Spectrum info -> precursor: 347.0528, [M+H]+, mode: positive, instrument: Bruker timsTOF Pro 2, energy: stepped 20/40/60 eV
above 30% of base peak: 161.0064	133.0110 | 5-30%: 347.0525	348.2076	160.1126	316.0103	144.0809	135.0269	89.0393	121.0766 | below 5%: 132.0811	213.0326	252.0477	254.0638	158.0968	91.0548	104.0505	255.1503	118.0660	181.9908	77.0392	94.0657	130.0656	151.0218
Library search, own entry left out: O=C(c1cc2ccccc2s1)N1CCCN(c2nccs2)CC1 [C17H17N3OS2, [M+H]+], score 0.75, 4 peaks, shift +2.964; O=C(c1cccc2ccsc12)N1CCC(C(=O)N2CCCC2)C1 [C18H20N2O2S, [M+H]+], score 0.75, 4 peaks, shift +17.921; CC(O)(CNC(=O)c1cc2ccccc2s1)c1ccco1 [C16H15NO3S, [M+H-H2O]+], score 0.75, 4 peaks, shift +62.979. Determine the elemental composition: C16H14N2O3S2. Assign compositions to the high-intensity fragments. 316.0103 C15H10NO3S2+, 161.0064 C9H5OS+, 133.0110 C8H5S+. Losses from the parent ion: CH5N (methylamine) to 316.0103. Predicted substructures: amide; sulfonamide; benzene ring; thiophene. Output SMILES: CNS(=O)(=O)c1ccc(NC(=O)c2ccc3sccc3c2)cc1. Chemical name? N-[4-(methylsulfamoyl)phenyl]-1-benzothiophene-5-carboxamide.
